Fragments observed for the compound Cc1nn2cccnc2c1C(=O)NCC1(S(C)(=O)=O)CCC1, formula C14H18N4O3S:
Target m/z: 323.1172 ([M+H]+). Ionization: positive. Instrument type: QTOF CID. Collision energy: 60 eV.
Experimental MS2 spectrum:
# Ion m/z,Abundance
78.034,6
79.030,15
91.030,3
105.045,74
106.045,9
117.033,10
132.056,38
160.052,100
